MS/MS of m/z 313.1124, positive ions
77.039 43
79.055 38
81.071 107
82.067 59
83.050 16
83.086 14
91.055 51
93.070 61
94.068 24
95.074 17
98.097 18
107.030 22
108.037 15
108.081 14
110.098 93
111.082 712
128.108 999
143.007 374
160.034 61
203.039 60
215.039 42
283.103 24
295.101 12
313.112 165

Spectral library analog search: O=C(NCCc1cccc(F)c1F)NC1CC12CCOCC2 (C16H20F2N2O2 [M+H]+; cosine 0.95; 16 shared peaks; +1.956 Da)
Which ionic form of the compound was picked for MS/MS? [M+H]+
Formula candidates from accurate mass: C15H18ClFN2O2 (+3.3 ppm), C20H18ClF (-9.6 ppm), C9H17FN4O7 (-9.6 ppm); 51 CHNOPSFCl formulas within 10 ppm
Elemental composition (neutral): C15H18ClFN2O2
Precursor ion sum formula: C15H19ClFN2O2+
Compound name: 1-[(2-chloro-6-fluorophenyl)methyl]-3-{6-oxaspiro[2.5]octan-1-yl}urea
Report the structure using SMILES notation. O=C(NCc1c(F)cccc1Cl)NC1CC12CCOCC2
Instrument: Bruker timsTOF Pro 2
Collision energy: 20/40/60 eV combined
